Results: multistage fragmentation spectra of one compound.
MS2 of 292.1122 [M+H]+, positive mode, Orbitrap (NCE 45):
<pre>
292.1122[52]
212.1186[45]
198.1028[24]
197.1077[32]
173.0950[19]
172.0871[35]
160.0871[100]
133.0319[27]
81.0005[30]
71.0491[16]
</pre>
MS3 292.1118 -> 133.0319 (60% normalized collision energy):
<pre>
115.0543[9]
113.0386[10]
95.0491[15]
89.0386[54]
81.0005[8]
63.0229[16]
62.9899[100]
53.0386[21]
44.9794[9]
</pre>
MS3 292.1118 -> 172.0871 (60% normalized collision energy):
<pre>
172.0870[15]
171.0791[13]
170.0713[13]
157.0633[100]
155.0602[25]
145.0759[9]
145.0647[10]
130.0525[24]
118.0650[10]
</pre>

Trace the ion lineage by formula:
C14H18N3O2S+ -(C9H9N3)-> C5H9O2S+
C14H18N3O2S+ -(C4H8O2S)-> C10H10N3+
Question: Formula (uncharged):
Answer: C14H17N3O2S
Question: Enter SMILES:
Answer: n1cnc2ccc(C)cc2c1NCC1(S(C)(=O)=O)CC1
